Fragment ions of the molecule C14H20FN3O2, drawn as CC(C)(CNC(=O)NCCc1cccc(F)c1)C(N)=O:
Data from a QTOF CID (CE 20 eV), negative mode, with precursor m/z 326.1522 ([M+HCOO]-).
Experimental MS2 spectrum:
mz: 86.0616, 115.0874, 158.0929, 158.0973, 280.1453
int: 12, 65, 100, 22, 92
Collision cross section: 177.8
